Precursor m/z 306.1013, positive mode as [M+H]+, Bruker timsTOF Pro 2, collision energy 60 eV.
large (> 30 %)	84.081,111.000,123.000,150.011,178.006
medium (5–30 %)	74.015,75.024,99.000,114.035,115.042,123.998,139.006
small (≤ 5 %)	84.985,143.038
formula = C15H16ClN3O2
smiles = c1cc(Cl)ccc1-c1nocc1C(=O)N1CCCC(N)C1
name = 1-[3-(4-chlorophenyl)-1,2-oxazole-4-carbonyl]piperidin-3-amine
